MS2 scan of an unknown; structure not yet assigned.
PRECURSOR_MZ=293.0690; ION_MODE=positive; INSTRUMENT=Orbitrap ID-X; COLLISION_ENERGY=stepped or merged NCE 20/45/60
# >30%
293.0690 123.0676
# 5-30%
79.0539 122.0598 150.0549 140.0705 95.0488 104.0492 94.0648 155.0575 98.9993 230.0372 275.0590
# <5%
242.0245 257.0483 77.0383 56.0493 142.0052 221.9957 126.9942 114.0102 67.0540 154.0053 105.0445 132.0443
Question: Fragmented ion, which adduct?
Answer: [M+H]+
Question: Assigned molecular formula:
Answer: C14H13ClN2O3
Question: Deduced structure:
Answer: CCc1cc(C(=O)Nc2ccc(Cl)cc2O)cc(=O)[nH]1
